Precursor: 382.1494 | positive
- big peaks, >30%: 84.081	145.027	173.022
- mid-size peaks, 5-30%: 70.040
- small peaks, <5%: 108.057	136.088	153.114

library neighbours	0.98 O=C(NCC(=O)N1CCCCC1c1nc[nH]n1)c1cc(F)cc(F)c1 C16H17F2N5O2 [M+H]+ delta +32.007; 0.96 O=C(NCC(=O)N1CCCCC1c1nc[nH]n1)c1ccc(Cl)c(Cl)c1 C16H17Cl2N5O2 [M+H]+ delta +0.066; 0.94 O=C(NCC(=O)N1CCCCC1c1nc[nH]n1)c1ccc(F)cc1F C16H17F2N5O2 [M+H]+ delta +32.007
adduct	[M+H]+
candidate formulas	C17H18F3N5O2 (+2.3 ppm), C16H29Cl2N3OS (+3.4 ppm), C15H24FNO9 (-3.6 ppm), C15H28Cl2F3NO2 (-7.3 ppm); 100 CHNOPSFCl formulas within 10 ppm
formula	C17H18F3N5O2
fragments	173.022 C8H4F3O+; 145.027 C7H4F3+; 84.081 C5H10N+
smiles	O=C(NCC(=O)N1CCCCC1c1nc[nH]n1)c1ccc(C(F)(F)F)cc1
instrument	Bruker timsTOF Pro 2
collision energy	60 eV
ccs	189.7
